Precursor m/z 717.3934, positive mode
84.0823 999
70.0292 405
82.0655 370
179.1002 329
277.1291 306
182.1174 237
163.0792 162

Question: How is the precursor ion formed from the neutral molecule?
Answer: [2M+H]+
Question: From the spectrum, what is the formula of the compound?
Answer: C18H23FN6O
Question: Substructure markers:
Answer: 84.0823 = tetrahydropyridinium (piperidine type)
Question: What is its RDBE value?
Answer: 10
Question: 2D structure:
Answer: O=C(c1cn(C2CCNCC2)nn1)N1CCN(c2ccc(F)cc2)CC1
Question: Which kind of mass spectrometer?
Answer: Bruker timsTOF Pro 2
Question: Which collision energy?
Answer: 60 eV
Question: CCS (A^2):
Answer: 283.0
